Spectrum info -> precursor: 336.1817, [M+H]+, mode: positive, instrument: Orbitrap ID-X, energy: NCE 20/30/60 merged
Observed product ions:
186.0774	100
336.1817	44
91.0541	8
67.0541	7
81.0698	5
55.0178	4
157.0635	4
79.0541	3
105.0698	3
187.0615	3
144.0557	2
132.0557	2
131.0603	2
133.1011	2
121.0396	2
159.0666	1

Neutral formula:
C19H21N5O
Output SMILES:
c1cnc(-n2cccn2)c(-c2noc(C3CC3C3CCCCC3)n2)c1
